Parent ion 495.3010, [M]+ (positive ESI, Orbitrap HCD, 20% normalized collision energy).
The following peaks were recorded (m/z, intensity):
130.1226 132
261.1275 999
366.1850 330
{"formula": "C33H39N2O2+", "smiles": "c1cc(-c2ccc3c(c2)C=C(C(=O)Nc2ccc(C[N+](C)(C)C4CCOCC4)cc2)CCC3)ccc1C"}
